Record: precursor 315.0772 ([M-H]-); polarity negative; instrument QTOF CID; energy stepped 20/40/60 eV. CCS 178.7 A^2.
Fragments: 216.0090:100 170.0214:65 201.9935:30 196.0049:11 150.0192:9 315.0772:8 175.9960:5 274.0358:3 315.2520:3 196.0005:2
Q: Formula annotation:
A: C14H15F3N2OS
Q: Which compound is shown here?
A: N-tert-butyl-2-{[4-cyano-3-(trifluoromethyl)phenyl]sulfanyl}acetamide
Q: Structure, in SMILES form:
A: CC(C)(C)NC(=O)CSc1ccc(C#N)c(C(F)(F)F)c1
